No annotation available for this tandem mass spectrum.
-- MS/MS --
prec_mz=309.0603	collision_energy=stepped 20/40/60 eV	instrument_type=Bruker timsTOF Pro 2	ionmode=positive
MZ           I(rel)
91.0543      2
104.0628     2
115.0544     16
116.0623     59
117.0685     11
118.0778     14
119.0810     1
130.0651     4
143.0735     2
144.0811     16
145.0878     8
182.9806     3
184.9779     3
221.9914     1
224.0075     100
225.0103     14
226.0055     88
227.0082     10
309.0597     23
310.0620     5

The [M+H]+ assignment implies a neutral mass of 309.0603 - 1.0073 = 308.0530 Da.
The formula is C14H17BrN2O (+1.9 ppm, RDBE 7).
The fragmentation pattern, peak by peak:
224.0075 C10H11BrN+, loss of C4H7NO
182.9806 C8H8Br+, loss of C6H10N2O
144.0811 C10H10N+, loss of C4H8BrNO
130.0651 C9H8N+, loss of C5H10BrNO
118.0778 C9H10+, loss of C5H8BrN2O
116.0623 C9H8+, loss of C5H10BrN2O
115.0544 C9H7+, loss of C5H11BrN2O
Substructure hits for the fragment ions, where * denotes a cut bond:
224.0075 *CN1CCc2c(Br)cccc2C1
144.0811 *CN1CCc2c(*)cccc2C1
130.0651 *c1cccc2c1CCN(*)C2
The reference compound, O=C(CN1CCc2c(Br)cccc2C1)NC1CC1, has the formula C14H17BrN2O.
